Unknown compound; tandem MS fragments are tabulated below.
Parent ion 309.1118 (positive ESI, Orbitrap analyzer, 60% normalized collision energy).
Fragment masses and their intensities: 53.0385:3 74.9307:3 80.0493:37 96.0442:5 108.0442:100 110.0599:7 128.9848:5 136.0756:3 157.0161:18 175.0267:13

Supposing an [M+H]+ ion, M works out to 309.1118 - 1.0073 = 308.1045 Da.
Searched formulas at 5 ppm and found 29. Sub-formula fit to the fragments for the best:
C11H20N2O6S +1.0 ppm, 98%
C10H18FN4O4P -1.4 ppm, 98%
C14H17ClN4O2 +1.7 ppm, 98%
C13H17N4O3P +2.3 ppm, 98%
The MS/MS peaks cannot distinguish C14H17ClN4O2 from C11H20N2O6S. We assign C14H17ClN4O2 (+1.7 ppm error, RDBE 8).
Sub-formulas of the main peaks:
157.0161 C6H6ClN2O+, loss of C8H12N2O
128.9848 C4H2ClN2O+, loss of C10H16N2O
110.0599 C6H8NO+, loss of C8H10ClN3O
108.0442 C6H6NO+, loss of C8H12ClN3O
96.0442 C5H6NO+, loss of C9H12ClN3O
80.0493 C5H6N+, loss of C9H12ClN3O2
Possible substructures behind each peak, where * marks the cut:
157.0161 *C(=O)c1nn(CC)cc1Cl
128.9848 *C(=O)c1nn(*)cc1Cl
96.0442 *Oc1ncccc1*
80.0493 *c1cccnc1*
Identification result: 4-CHLORO-N-[(2-ETHOXYPYRIDIN-3-YL)METHYL]-1-ETHYL-1H-PYRAZOLE-3-CARBOXAMIDE (C14H17ClN4O2) with SMILES C(C)n1cc(Cl)c(C(=O)NCc2cccnc2OCC)n1.
